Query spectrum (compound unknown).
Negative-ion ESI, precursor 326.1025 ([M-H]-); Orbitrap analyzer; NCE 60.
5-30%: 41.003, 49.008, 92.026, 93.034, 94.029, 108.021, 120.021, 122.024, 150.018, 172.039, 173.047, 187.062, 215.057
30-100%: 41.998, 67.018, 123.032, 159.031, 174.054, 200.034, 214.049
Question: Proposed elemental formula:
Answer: C18H17NO5
Question: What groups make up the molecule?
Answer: amide, alcohol, methoxy, benzene ring, furan
Question: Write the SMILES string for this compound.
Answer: c1cc(C(O)(CNC(=O)c2ccc(OC)cc2)c2ccco2)co1
